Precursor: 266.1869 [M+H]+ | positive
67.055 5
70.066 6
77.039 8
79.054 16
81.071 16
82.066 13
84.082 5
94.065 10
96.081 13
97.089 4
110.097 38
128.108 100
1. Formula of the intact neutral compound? C14H23N3O2
2. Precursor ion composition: C14H24N3O2+
3. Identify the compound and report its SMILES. OCC1CCCN(Cc2nc(C3CCCC3)no2)C1
4. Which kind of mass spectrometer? Bruker timsTOF Pro 2
5. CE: 60 eV
6. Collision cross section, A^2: 167.0
